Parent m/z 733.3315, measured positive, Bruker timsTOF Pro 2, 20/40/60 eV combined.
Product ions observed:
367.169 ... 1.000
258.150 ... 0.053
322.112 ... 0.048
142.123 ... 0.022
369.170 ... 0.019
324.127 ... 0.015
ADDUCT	[2M+H]+
NEUTRAL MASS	366.1613
FORMULA	C18H26N2O4S
PRECURSOR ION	C36H53N4O8S2+
FRAGMENTS	322.112 C16H20NO4S+, 258.150 C16H20NO2+
SMILES	CN(C)S(=O)(=O)c1ccc(CC(=O)N2CCC3(CCCOC3)C2)cc1
